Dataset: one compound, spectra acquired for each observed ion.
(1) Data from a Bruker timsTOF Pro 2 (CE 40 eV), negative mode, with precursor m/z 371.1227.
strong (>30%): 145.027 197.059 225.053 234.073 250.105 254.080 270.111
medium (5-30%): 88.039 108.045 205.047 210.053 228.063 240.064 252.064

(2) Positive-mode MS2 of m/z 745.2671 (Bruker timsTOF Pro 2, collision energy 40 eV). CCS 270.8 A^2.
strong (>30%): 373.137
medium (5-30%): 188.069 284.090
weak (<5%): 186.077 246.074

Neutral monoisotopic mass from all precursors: 372.1300 from 371.1227 as [M-H]-, 372.1299 from 745.2671 as [2M+H]+.
formula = C17H19F3N2O4
fragments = from the [2M+H]+ precursor, 373.137 C17H20F3N2O4+; 284.090 C14H13F3NO2+
smiles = CN(CC(=O)O)C(=O)C1CCC(=O)N(C)C1c1ccc(C(F)(F)F)cc1
name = 2-(N-methyl-1-{1-methyl-6-oxo-2-[4-(trifluoromethyl)phenyl]piperidin-3-yl}formamido)acetic acid
